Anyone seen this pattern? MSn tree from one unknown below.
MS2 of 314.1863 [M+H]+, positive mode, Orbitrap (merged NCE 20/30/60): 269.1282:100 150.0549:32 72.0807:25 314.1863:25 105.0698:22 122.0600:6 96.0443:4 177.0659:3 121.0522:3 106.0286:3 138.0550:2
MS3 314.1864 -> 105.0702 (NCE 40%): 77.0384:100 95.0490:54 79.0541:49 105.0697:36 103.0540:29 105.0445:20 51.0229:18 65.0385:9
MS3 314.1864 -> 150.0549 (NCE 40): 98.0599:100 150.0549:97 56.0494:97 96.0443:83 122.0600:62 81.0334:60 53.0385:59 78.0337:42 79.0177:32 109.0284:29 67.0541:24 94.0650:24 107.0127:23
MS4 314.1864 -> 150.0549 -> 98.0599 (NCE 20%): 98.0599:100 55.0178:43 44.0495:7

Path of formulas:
C18H24N3O2+ -(C10H15N3O2)-> C8H9+
C18H24N3O2+ -(C10H16N2)-> C8H8NO2+ -(C3O)-> C5H8NO+
{"formula": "C18H23N3O2", "smiles": "Cc1cccc(CNC(=O)c2ccc(=O)n(CCN(C)C)c2)c1", "name": "1-[2-(DIMETHYLAMINO)ETHYL]-N-[(3-METHYLPHENYL)METHYL]-6-OXO-1,6-DIHYDROPYRIDINE-3-CARBOXAMIDE"}
